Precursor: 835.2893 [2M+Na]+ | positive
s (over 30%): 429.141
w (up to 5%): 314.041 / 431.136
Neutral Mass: 406.1497
Formula: C19H26N4O2S2
Instrument: Bruker timsTOF Pro 2
Collision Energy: 60 eV
Ccs: 276.9
